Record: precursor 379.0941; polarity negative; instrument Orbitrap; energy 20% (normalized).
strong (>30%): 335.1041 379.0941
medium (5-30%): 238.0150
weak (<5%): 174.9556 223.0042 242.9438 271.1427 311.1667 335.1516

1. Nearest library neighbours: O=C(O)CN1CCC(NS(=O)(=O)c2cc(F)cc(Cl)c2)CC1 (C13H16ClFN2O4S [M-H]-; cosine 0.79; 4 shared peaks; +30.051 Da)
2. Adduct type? [M-H]-
3. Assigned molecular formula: C15H19F3N2O4S
4. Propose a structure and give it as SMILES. Cc1cc(C(F)(F)F)ccc1S(=O)(=O)NC1CCN(CC(=O)O)CC1
